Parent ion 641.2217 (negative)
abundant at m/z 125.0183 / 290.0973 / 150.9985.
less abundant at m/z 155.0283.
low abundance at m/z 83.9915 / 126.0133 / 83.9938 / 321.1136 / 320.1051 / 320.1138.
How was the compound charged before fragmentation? [2M-H]-
From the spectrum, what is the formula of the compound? C15H19N3O3S
Formula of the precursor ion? C30H37N6O6S2-
Count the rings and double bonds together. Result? 8
Structure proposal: O=C(NCC1CC2OC1C1CC21)Nc1nc2c(s1)COCC2
Instrument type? Bruker timsTOF Pro 2
CE: 60 eV
Collision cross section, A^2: 253.9
